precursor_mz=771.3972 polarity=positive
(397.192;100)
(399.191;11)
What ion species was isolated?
[2M+Na]+
Neutral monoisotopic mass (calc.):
374.2028
Formula:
C21H30N2O2S
Precursor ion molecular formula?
C42H60N4NaO4S2+
Instrument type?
Bruker timsTOF Pro 2
Collision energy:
60 eV
Collision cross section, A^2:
281.7
